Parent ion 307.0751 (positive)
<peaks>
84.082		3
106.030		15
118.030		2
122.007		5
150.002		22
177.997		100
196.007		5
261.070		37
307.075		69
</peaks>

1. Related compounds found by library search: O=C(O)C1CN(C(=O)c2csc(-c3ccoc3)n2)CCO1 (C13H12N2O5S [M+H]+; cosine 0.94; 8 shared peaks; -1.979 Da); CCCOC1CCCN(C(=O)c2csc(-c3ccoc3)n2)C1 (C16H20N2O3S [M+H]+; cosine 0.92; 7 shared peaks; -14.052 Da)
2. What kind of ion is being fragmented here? [M+H]+
3. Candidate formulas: C14H20ClFS2 (-0.2 ppm), C14H14N2O4S (+1.3 ppm), C17H10F4O (+3.4 ppm), C8H16F2N2O6S (-6.2 ppm); 71 CHNOPSFCl formulas within 10 ppm
4. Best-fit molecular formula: C14H14N2O4S
5. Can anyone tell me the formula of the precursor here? C14H15N2O4S+
6. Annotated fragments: 261.070 C13H13N2O2S+; 196.007 C8H6NO3S+; 177.997 C8H4NO2S+; 150.002 C7H4NOS+; 122.007 C6H4NS+
7. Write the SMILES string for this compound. CC1(C(=O)O)CCN(C(=O)c2csc(-c3ccoc3)n2)C1
8. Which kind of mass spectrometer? Bruker timsTOF Pro 2
9. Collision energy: stepped 20/40/60 eV
10. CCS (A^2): 245.7
